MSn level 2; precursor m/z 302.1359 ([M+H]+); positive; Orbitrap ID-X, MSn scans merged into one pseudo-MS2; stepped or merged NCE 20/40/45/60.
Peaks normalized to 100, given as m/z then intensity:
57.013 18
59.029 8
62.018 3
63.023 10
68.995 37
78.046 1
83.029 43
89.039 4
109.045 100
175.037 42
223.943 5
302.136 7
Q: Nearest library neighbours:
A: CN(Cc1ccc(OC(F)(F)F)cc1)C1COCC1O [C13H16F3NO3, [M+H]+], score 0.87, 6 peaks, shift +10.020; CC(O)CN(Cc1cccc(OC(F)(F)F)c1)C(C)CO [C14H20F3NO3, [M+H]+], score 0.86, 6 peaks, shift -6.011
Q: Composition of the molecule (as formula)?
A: C15H18F3NO2
Q: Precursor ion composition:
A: C15H19F3NO2+
Q: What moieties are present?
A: alcohol, tertiary amine, benzene ring, piperidine, pyrrolidine, trifluoromethyl
Q: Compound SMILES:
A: N1(Cc2ccc(OC(F)(F)F)cc2)C2CCC1CC(O)C2
